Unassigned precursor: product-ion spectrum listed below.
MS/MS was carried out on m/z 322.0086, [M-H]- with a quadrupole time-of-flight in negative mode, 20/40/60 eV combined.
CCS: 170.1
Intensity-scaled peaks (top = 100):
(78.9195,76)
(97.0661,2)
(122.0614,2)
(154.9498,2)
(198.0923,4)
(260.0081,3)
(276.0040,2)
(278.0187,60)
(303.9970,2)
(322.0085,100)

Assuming [M-H]-, what neutral mass results? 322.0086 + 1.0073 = 323.0159 Da.
The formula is C14H14BrNO3 (+0.5 ppm, RDBE 8).
The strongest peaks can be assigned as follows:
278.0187 C13H13BrNO-, loss of carbon dioxide (CO2)
198.0923 C13H12NO-, loss of CHBrO2
78.9195 Br-, loss of C14H13NO3; bromide
Here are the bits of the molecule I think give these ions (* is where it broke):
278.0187 *C1CC1C(=O)NC1(c2ccc(Br)cc2)CC1
198.0923 *c1ccc(C2(NC(=O)C3CC3*)CC2)cc1
Best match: O=C(O)C1CC1C(=O)NC1(c2ccc(Br)cc2)CC1 [C14H14BrNO3]
